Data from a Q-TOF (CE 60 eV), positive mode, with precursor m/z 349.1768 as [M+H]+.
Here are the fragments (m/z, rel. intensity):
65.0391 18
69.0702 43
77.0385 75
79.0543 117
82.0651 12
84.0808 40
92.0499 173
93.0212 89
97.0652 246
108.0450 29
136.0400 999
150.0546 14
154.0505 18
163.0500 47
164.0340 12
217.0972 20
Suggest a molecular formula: C18H24N2O5. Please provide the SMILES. COC(=O)c1ccc(C(=O)N2CC(C)(C)OC3(CCCOC3)C2)nc1.
